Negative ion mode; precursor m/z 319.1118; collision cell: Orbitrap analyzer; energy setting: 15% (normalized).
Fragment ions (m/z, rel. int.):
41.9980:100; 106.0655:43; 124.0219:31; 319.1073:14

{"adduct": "[M-H]-", "formula": "C16H20N2O3S", "smiles": "Cc1ccccc1NC(=O)NCC(OCCO)c1cccs1"}
